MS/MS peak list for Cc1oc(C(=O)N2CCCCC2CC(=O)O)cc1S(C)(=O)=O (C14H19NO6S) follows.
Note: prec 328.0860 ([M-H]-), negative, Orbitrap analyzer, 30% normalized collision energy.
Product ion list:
{"msms": {"328.086": [2, "C14H18NO6S-"], "284.095": [16, "C13H18NO4S-"], "159.011": [100, "C6H7O3S-"], "78.985": [21, "CH3O2S-"]}}
